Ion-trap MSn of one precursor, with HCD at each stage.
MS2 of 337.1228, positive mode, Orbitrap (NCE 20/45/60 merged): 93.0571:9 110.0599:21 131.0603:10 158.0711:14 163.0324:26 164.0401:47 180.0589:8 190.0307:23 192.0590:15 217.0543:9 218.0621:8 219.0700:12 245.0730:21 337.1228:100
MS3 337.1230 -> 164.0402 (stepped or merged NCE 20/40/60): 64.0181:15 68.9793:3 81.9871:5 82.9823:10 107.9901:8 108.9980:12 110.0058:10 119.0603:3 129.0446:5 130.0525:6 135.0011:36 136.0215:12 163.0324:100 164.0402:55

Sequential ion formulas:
C17H17N6S+ -(C9H9N4)-> C8H8N2S+
{"adduct": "[M+H]+", "formula": "C17H16N6S", "smiles": "CCc1nc(Nc2cnn(Cc3ccccn3)c2)c2ccsc2n1"}
